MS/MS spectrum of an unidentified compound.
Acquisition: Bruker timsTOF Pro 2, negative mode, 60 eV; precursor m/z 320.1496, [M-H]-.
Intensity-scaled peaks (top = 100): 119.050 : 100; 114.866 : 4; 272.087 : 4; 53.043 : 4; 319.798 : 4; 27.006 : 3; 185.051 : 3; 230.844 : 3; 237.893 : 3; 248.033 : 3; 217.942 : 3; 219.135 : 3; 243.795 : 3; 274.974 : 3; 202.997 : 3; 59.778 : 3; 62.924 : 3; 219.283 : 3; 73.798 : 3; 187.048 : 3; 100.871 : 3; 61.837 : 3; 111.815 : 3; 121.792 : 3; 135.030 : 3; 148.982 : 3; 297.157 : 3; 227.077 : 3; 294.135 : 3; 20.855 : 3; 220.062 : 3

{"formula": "C17H23NO5", "name": "2-methoxy-5-{[3-(oxan-2-yl)propanamido]methyl}benzoic acid", "smiles": "COc1ccc(CNC(=O)CCC2CCCCO2)cc1C(=O)O"}
